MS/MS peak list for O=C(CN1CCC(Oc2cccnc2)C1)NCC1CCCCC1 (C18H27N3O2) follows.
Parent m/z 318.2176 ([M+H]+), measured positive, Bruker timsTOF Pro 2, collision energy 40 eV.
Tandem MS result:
# high [>30%]
82.0652 [C5H8N+] 177.1030 [C10H13N2O+] 223.1808 [C13H23N2O+]
# mid [5-30%]
96.0444 [C5H6NO+] 84.0808 [C5H10N+]
Ion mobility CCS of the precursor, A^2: 183.1
